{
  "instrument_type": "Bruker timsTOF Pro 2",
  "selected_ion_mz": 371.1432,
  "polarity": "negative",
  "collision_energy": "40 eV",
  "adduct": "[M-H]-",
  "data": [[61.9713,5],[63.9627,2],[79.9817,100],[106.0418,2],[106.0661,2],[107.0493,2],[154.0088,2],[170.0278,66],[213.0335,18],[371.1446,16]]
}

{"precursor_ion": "C20H23N2O3S-", "formula": "C20H24N2O3S", "groups": "amide; sulfonamide; benzene ring", "smiles": "Cc1ccc(S(N)(=O)=O)cc1C(=O)NC(C)c1ccc2c(c1)CCCC2", "name": "2-methyl-5-sulfamoyl-N-[1-(5,6,7,8-tetrahydronaphthalen-2-yl)ethyl]benzamide"}
